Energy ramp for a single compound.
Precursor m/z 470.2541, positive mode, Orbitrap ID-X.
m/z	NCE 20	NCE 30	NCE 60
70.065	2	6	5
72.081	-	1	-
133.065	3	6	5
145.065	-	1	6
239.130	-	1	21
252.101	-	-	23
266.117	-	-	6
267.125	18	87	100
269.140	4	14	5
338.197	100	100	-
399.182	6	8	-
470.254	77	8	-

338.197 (C19H24N5O+) is most intense at low collision energy but is overtaken by 267.125 (C15H15N4O+) at high collision energy.
{"adduct": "[M+H]+", "fragments": "338.197 C19H24N5O+, 269.140 C15H17N4O+, 267.125 C15H15N4O+, 239.130 C14H15N4+", "formula": "C28H31N5O2", "class": "Organoheterocyclic compounds / Pyrrolopyrimidines", "smiles": "CC1(C)C(=O)N(C2CCc3c(O)cccc32)c2nc(Nc3cccc(CN4CCCC4)c3)ncc21"}
